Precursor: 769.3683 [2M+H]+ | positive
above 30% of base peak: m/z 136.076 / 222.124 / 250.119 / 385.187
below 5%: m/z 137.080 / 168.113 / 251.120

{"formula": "C20H24N4O4", "precursor_ion": "C40H49N8O8+", "fragments": "385.187 C20H25N4O4+, 250.119 C12H16N3O3+, 222.124 C11H16N3O2+, 168.113 C8H14N3O+, 136.076 C8H10NO+", "smiles": "COc1ccc(N2CC(C(=O)Nc3cnn(CC4CCCO4)c3)CC2=O)cc1", "instrument": "Bruker timsTOF Pro 2", "collision_energy": "60 eV", "ccs": "268.0"}
